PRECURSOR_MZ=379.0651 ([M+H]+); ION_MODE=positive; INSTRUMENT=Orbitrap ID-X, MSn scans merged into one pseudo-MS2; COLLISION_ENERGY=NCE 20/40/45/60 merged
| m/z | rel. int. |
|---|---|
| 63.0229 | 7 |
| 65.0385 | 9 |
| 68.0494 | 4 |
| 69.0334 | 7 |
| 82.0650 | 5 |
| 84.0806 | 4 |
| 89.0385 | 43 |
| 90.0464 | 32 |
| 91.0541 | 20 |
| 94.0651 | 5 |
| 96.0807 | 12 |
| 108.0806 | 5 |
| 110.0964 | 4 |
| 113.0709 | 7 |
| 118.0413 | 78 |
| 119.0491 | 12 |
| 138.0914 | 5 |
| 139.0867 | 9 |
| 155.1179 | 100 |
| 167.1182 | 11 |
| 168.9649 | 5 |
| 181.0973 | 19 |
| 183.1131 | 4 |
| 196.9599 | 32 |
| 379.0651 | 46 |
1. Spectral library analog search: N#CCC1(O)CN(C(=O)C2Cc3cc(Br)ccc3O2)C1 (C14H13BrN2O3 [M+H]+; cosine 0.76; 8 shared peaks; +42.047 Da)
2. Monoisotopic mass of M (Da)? 378.0579
3. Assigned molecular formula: C17H19BrN2O3
4. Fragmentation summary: 196.9599 C8H6BrO+; 155.1179 C8H15N2O+; 118.0413 C8H6O+; 90.0464 C7H6+; 89.0385 C7H5+
5. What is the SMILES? O=C1CC2(CCN(C(=O)C3COc4ccc(Br)cc43)CC2)CN1
